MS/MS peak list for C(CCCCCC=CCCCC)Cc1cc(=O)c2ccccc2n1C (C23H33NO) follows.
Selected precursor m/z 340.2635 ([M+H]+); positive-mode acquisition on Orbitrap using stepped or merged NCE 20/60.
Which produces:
**MINOR (<5%)** 187.099
**INTERMEDIATE (5-30%)** 200.107
**DOMINANT (>30%)** 173.083, 186.091, 340.263
